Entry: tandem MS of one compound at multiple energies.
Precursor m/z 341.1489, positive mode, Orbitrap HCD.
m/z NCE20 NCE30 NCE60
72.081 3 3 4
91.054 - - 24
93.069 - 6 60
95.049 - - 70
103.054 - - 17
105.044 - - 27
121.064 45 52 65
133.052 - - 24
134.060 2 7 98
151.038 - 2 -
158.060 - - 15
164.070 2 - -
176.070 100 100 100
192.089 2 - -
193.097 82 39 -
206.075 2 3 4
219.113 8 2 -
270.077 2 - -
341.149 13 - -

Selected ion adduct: [M+H]+
Neutral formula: C19H20N2O4
In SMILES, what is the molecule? Cc1noc(C)c1-c1ccc(CNC(=O)C(C)Oc2ccccc2)o1
